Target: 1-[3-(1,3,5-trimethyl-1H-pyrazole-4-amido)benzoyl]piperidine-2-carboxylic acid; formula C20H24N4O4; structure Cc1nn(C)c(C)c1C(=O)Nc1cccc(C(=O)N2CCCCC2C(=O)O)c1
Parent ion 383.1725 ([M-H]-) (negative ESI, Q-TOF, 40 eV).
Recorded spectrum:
strong (>30%): 109.0774 337.1670 339.1832
medium (5-30%): 118.0298 201.1034 203.1195 227.1068 228.1137 229.0981 256.1096 311.1888
weak (<5%): 110.0607 119.0491 134.0724 199.0872 227.0840
